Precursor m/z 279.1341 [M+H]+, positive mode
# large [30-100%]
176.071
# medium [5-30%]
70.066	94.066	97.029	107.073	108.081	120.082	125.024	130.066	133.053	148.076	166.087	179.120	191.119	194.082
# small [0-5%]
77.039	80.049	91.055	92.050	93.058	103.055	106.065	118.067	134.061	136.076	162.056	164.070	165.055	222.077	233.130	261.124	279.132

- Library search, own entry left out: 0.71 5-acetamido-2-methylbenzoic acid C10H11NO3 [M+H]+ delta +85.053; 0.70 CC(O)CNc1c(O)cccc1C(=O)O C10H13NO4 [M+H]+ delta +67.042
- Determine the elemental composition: C14H18N2O4
- 2D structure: O=C(CN(Cc1cc(=O)c(O)co1)C1CC1)NC1CC1
- Instrument: Bruker timsTOF Pro 2
- Which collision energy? stepped 20/40/60 eV
- CCS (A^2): 165.4
